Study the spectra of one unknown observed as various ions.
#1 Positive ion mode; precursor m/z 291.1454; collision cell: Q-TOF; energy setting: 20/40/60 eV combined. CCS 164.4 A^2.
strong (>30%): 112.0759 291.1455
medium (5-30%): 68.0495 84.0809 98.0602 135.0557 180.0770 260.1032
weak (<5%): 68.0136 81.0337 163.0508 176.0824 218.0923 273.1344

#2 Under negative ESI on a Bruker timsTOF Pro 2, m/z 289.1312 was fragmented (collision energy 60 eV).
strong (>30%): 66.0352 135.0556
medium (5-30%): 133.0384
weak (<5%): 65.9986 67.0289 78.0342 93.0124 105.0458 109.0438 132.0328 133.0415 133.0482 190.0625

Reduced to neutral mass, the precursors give 290.1381 from 291.1454 as [M+H]+; 290.1385 from 289.1312 as [M-H]-.
Deduce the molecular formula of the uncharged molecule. C14H18N4O3. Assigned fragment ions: from the [M+H]+ precursor, 180.0770 C8H10N3O2+; 135.0557 C7H7N2O+; 112.0759 C6H10NO+; 84.0809 C5H10N+; 68.0495 C4H6N+. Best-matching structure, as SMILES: CN1C(=O)CCC1CNC(=O)c1cc(=O)[nH]c(C2CC2)n1.
